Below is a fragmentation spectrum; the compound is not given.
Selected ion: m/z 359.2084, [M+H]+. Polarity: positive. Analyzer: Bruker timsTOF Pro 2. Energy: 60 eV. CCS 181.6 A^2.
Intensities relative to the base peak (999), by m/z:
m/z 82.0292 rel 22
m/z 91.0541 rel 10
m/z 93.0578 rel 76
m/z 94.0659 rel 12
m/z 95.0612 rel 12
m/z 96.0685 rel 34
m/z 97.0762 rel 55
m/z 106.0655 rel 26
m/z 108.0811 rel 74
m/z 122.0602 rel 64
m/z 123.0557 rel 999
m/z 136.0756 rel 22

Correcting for [M+H]+, the parent compound comes out at 359.2084 - 1.0073 = 358.2011 Da.
Of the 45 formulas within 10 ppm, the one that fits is C19H26N4O3 (+1.8 ppm, RDBE 9).
What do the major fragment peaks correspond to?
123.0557 C6H7N2O+, loss of C13H20N2O2
122.0602 C7H8NO+, loss of C12H19N3O2
108.0811 C7H10N+, loss of C12H17N3O3
97.0762 C5H9N2+, loss of C14H18N2O3
93.0578 C6H7N+, loss of C13H20N3O3
Structural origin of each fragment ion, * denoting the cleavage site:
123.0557 *C(=O)c1c(C)nn(*)c1C
122.0602 *Nc1ccc(O*)cc1C
108.0811 *Nc1ccc(*)cc1C
97.0762 *c1c(C)nn(*)c1C
Our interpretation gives 1-tert-butyl-N-[4-(carbamoylmethoxy)-2-methylphenyl]-3,5-dimethyl-1H-pyrazole-4-carboxamide (C19H26N4O3): Cc1cc(OCC(N)=O)ccc1NC(=O)c1c(C)nn(C(C)(C)C)c1C
